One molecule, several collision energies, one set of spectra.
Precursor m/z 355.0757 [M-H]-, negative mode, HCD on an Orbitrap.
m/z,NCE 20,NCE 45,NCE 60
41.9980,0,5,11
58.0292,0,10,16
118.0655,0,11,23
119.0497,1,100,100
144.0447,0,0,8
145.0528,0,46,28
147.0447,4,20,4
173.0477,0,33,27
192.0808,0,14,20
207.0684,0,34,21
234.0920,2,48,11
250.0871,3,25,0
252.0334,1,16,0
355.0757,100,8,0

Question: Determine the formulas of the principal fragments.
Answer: 234.0920 C16H12NO-, 192.0808 C14H10N-, 145.0528 C9H7NO-, 118.0655 C8H8N-, 58.0292 C2H4NO-, 41.9980 CNO-
Question: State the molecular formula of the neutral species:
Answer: C18H16N2O4S
Question: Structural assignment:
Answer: CC(=O)NS(=O)(=O)c1ccc(-c2c(-c3ccccc3)noc2C)cc1
